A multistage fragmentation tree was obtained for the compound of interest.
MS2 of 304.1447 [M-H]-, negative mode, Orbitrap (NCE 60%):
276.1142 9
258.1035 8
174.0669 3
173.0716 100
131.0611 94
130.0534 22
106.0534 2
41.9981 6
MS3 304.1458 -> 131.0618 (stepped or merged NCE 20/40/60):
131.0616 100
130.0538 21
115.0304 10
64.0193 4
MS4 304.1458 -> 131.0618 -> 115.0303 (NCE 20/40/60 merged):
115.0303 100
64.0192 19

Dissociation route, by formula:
C19H18N3O- -(C11H11NO)-> C8H7N2- -(CH4)-> C7H3N2-
1. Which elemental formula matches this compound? C19H19N3O
2. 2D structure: Cc1nc2c(C(=O)NC3(c4ccccc4)CCC3)cccc2[nH]1
